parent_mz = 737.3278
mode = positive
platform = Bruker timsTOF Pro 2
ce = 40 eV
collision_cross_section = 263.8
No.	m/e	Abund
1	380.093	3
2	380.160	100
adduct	[2M+Na]+
formula	C19H23N3O4
precursor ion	C38H46N6NaO8+
